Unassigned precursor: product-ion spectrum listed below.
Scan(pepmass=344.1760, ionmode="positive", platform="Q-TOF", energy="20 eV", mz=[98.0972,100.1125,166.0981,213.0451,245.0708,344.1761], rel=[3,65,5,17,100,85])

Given [M+H]+, one obtains M = 344.1760 - 1.0073 = 343.1687 Da.
44 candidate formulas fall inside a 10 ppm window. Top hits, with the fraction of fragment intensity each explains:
C22H21N3O +0.8 ppm, 100%
C14H25N5O3S +2.7 ppm, 100%
C20H26NO2P -4.1 ppm, 100%
Fragment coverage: C14H25N5O3S equals C22H21N3O. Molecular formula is C14H25N5O3S (+2.7 ppm, RDBE 5).
What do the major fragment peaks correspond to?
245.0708 C8H13N4O3S+, loss of C6H13N
213.0451 C7H9N4O2S+, loss of C7H17NO
166.0981 C8H12N3O+, loss of C6H14N2O2S
100.1125 C6H14N+, loss of C8H12N4O3S
Putative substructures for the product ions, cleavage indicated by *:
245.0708 *S(=O)(=O)NC1CCCn2nc(COC)nc21
213.0451 *Cc1nc2n(n1)CCCC2NS(*)(=O)=O
166.0981 *C1CCCn2nc(COC)nc21
100.1125 *N1CCCC(C)C1
The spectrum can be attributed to N-[2-(methoxymethyl)-5H,6H,7H,8H-[1,2,4]triazolo[1,5-a]pyridin-8-yl]-3-methylpiperidine-1-sulfonamide, C14H25N5O3S, COCc1nc2n(n1)CCCC2NS(=O)(=O)N1CCCC(C)C1.
